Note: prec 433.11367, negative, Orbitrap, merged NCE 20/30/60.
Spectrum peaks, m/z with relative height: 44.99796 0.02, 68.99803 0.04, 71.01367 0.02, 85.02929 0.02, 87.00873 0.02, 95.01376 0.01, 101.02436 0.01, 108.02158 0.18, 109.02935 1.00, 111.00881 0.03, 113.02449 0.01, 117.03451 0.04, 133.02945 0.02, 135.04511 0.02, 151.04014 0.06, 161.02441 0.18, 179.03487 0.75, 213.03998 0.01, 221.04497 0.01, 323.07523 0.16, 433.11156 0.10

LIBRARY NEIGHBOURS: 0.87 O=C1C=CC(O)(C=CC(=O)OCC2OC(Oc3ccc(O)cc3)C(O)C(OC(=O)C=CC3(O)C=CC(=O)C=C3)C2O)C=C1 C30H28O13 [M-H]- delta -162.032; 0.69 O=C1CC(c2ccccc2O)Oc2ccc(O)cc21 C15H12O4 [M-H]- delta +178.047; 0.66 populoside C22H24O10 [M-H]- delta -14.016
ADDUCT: [M-H]-
FORMULA: C21H22O10
PRECURSOR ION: C21H21O10-
SMILES: O=C1C=CC(O)(C=CC(=O)OCC2OC(Oc3ccc(O)cc3)C(O)C(O)C2O)C=C1
NAME: Robustaside D
